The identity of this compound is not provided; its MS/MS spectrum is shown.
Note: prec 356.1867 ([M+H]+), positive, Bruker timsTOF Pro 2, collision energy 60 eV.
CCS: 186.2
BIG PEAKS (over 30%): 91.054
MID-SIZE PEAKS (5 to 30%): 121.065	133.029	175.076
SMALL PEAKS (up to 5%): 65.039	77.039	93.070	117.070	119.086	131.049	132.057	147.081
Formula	C21H25NO4
Groups	amide; alcohol; methoxy; benzene ring
Smiles	COc1ccccc1CN(CCO)C(=O)c1ccc2c(c1)C(C)(C)CO2
